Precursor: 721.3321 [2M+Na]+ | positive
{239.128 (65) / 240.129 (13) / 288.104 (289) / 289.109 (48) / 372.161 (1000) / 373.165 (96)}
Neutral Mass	349.1712
Formula	C19H27NO3S
Fragments	372.161 C19H27NNaO3S+; 288.104 C14H19NNaO2S+
Groups	amide; benzene ring
Smiles	CC(NC(=O)CS(=O)C1CCOCC1)c1ccc2c(c1)CCCC2
Instrument	Bruker timsTOF Pro 2
Collision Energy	stepped 20/40/60 eV
Ccs	267.6
